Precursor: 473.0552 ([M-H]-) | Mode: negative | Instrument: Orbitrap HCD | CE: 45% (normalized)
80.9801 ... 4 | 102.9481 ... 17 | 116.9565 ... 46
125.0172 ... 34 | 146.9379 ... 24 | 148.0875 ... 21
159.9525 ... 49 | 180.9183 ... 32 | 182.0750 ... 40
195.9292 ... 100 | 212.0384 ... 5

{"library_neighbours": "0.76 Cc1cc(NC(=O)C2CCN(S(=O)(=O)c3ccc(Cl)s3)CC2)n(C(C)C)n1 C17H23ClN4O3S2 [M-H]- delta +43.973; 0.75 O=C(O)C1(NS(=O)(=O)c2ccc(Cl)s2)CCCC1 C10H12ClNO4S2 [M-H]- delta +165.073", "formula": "C18H23ClN4O3S3", "fragments": "195.9292 C4H3ClNO2S2-, 182.0750 C8H12N3S-, 180.9183 C4H2ClO2S2-, 159.9525 C4H2NO2S2-, 116.9565 C4H2ClS-, 80.9801 C4HS-", "smiles": "CCN1CCc2nc(NC(=O)C3CCN(S(=O)(=O)c4ccc(Cl)s4)CC3)sc2C1"}
